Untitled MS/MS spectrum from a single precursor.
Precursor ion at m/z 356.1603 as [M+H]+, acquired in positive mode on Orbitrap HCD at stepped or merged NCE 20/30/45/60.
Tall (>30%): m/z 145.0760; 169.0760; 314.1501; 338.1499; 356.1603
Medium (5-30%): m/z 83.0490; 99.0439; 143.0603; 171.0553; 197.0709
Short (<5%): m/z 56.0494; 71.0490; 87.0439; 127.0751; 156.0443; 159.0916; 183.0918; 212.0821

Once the [M+H]+ adduct is accounted for, M = 356.1603 - 1.0073 = 355.1530 Da.
29 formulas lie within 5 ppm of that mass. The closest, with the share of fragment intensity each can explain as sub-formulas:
C17H23F2N3OS +0.1 ppm, 91%
C19H21N3O4 -0.5 ppm, 100%
C12H21N9O2S -2.4 ppm, 97%
The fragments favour C19H21N3O4 (-0.5 ppm; RDBE 11).
Fragment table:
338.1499 C19H20N3O3+, loss of water (H2O)
314.1501 C17H20N3O3+, loss of ketene (C2H2O)
197.0709 C12H9N2O+, loss of C7H13NO3
171.0553 C10H7N2O+, loss of C9H15NO3
169.0760 C11H9N2+, loss of C8H13NO4
145.0760 C9H9N2+, loss of C10H13NO4
143.0603 C9H7N2+, loss of C10H15NO4
99.0439 C5H7O2+, loss of C14H15N3O2
83.0490 C5H7O+, loss of C14H15N3O3
Fragment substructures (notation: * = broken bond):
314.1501 *Nc1cccc2c(C(=O)N3CCC4(CC3)OCCO4)ccnc12
145.0760 *Nc1cccc2c(*)ccnc12
143.0603 *Nc1cccc2c(*)ccnc12
Pretty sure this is N-(4-{1,4-DIOXA-8-AZASPIRO[4.5]DECANE-8-CARBONYL}QUINOLIN-8-YL)ACETAMIDE, C19H21N3O4, SMILES CC(=O)Nc1cccc2c(C(=O)N3CCC4(CC3)OCCO4)ccnc12.
